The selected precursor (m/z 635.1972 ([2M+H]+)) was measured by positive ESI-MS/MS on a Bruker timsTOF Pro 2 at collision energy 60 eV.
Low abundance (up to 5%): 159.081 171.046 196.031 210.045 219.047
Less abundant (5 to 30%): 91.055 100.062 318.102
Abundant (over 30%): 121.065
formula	C14H15N5O2S
smiles	c1(N)nn2c(=O)cc(CSCc3cccc(OC)c3)nc2[nH]1
